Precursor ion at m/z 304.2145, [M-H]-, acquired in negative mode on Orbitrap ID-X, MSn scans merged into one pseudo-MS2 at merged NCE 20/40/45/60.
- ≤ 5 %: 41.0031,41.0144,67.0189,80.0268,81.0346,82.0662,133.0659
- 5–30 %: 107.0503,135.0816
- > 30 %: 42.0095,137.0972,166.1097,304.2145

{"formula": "C16H27N5O", "precursor_ion": "C16H26N5O-", "fragments": "166.1097 C7H12N5-, 137.0972 C9H13O-, 135.0816 C9H11O-, 133.0659 C9H9O-, 107.0503 C7H7O-, 80.0268 C5H4O-", "smiles": "CC1CCCCC1CC(=O)N1CCCC(Cc2nn[nH]n2)C1"}
